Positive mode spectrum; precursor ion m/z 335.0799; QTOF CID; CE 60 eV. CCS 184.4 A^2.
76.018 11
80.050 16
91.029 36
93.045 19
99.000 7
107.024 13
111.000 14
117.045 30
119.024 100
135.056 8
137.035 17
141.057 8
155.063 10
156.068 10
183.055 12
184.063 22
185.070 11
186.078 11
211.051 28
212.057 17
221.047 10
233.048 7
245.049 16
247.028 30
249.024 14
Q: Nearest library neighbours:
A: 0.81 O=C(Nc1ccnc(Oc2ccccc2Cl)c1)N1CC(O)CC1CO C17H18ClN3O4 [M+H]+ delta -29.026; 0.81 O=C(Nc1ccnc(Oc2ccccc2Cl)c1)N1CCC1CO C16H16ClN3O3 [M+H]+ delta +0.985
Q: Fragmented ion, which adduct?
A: [M+H]+
Q: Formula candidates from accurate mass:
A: C16H15ClN2O4 (+1.8 ppm), C8H13F3N4O7 (-3.0 ppm), C15H12F2N4OS (+7.9 ppm); 99 CHNOPSFCl formulas within 10 ppm
Q: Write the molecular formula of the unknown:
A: C16H15ClN2O4
Q: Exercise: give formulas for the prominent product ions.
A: 247.028 C12H8ClN2O2+, 211.051 C12H7N2O2+, 119.024 C6H3N2O+, 117.045 C7H5N2+, 91.029 C5H3N2+
Q: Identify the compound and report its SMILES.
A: O=C(Nc1ccc(Oc2ccc(Cl)cc2)nc1)C1COCCO1
